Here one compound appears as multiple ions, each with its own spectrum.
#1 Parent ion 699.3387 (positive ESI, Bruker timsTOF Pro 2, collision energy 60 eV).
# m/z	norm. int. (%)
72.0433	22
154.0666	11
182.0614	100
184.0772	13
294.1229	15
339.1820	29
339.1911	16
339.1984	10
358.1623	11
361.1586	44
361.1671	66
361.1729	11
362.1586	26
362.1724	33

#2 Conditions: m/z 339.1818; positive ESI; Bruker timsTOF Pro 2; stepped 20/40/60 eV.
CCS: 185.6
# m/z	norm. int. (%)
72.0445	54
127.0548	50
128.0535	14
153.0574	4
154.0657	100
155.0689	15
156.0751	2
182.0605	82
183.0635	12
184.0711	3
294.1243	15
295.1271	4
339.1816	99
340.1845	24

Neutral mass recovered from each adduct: 338.1747 from 699.3387 as [2M+Na]+, 338.1745 from 339.1818 as [M+H]+.
Question: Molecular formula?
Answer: C19H22N4O2
Question: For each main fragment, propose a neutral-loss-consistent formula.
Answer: from the [M+H]+ precursor, 294.1243 C17H16N3O2+, 182.0605 C12H8NO+, 154.0657 C11H8N+, 153.0574 C11H7N+, 72.0445 C3H6NO+
Question: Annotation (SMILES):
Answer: CN(C)C(=O)N1CCN(C(=O)c2cncc(-c3ccccc3)c2)CC1
Question: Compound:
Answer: N,N-dimethyl-4-(5-phenylpyridine-3-carbonyl)piperazine-1-carboxamide
